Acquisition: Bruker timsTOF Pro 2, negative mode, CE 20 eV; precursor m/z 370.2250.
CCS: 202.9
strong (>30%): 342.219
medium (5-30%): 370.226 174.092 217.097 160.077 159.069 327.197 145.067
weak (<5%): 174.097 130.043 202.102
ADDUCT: [M-H]-
CANDIDATE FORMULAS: C11H31FN9O2P (+0.1 ppm), C20H29N5O2 (+0.4 ppm), C14H31F2N5O4 (-5.7 ppm), C13H34N5O5P (+6.8 ppm); 29 CHNOPSFCl formulas within 10 ppm
FORMULA: C20H29N5O2
FRAGMENTS: 159.069 C8H7N4-
RDBE: 9
SMILES: COc1ccc(C)c(-c2cn(CC(=O)NC3CCN(C(C)C)CC3)nn2)c1
